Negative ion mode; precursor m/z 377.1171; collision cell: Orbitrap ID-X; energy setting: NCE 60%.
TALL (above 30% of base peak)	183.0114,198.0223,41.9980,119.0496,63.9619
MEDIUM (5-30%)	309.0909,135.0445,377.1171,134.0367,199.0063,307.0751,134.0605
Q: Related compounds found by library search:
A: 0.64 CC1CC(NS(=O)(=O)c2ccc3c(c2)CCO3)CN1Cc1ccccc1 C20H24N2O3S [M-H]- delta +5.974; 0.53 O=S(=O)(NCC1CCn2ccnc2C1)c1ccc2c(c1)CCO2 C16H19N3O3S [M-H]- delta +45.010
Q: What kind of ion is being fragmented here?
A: [M-H]-
Q: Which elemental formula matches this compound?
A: C18H22N2O5S
Q: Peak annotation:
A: 309.0909 C14H17N2O4S-, 198.0223 C8H8NO3S-, 183.0114 C8H7O3S-, 135.0445 C8H7O2-, 134.0367 C8H6O2-, 119.0496 C8H7O-, 63.9619 O2S-, 41.9980 CNO-
Q: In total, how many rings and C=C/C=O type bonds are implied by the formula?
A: 9
Q: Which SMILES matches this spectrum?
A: O=C(NS(=O)(=O)c1ccc2c(c1)CCO2)C1CCN(C(=O)C2CC2)CC1
